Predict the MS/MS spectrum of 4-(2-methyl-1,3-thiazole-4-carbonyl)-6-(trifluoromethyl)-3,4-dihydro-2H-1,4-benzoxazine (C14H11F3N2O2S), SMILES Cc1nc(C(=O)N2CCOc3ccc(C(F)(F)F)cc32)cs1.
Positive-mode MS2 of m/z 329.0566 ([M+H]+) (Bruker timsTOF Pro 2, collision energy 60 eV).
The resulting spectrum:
tall, above 30% of base peak: 98.006 [C4H4NS+] 126.001 [C5H4NOS+]
medium, 5-30%: 84.975
Collision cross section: 166.1
